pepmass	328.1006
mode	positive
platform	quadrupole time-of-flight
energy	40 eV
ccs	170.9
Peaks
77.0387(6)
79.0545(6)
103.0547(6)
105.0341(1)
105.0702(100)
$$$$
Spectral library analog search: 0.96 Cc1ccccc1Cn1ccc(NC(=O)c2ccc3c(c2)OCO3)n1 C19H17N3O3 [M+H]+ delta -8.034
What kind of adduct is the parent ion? [M+H]+
Which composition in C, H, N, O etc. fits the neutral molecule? C18H17NO3S
Connectivity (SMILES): Cc1ccc(CS(=O)(=O)Cc2cc(-c3ccccc3)on2)cc1
Compound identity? 3-{[(4-methylphenyl)methanesulfonyl]methyl}-5-phenyl-1,2-oxazole
